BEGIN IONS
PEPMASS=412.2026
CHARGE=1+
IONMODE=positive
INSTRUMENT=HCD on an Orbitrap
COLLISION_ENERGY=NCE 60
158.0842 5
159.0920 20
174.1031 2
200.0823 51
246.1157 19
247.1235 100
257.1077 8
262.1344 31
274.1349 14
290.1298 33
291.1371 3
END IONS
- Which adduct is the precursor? [M+H]+
- What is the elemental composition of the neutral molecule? C26H25N3O2
- Class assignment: Quinolines and derivatives / Aminoquinolines and derivatives
- Key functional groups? amide, aniline nitrogen, benzene ring, pyridine
- Deduced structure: c1c(NC(=O)c2ccccc2COc2ccc(CC)cc2)ccc2nc(C)cc(N)c12
